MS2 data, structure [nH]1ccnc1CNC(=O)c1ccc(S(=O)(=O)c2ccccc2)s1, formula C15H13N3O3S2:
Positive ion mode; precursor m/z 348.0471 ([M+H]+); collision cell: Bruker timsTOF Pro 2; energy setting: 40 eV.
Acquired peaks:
<mzs>81.0448 97.0110 125.0060 250.9836 252.9792 268.0104</mzs>
<intensities>100 18 84 79 9 7</intensities>
